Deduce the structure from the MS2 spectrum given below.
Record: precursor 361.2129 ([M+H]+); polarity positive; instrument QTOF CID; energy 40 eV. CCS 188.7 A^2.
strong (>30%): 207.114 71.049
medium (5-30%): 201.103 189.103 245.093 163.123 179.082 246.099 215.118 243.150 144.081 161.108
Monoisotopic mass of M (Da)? 360.2049. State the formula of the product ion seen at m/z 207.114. C11H15N2O2+. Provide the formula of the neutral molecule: C20H28N2O4. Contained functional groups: amide; carbamate; benzene ring. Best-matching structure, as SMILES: Cc1ccc(NC(=O)OC(C)(C)C)c2c1N(C(=O)C1CCCO1)CCC2.
